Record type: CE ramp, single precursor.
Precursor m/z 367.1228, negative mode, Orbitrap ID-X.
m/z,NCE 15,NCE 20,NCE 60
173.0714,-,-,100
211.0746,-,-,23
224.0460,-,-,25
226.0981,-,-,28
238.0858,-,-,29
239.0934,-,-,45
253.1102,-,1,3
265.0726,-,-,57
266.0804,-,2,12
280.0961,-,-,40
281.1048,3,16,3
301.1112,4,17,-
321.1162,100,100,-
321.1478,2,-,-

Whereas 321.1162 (C15H15F2N4O2-) is the most intense fragment under gentle conditions, 173.0714 (C10H9N2O-) prevails under harsh ones.
ADDUCT: [M+HCOO]-
FRAGMENTS: 321.1162 C15H15F2N4O2-, 301.1112 C15H14FN4O2-, 281.1048 C15H13N4O2-, 265.0726 C14H9N4O2-, 239.0934 C13H11N4O-, 226.0981 C13H12N3O-, 211.0746 C12H9N3O-, 173.0714 C10H9N2O-
FORMULA: C15H16F2N4O2
SMILES: CC(=O)Nc1cc(C(=O)Nc2cnn(C)c2C(F)F)ccc1C
